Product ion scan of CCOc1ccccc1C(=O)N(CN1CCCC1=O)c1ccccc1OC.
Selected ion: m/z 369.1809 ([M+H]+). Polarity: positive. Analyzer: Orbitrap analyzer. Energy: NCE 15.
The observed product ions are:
98.060[70] C5H8NO+; 121.065[2] C8H9O+; 149.059[100] C9H9O2+; 203.117[5] C12H15N2O+; 284.128[79] C17H18NO3+; 369.180[24] C21H25N2O4+
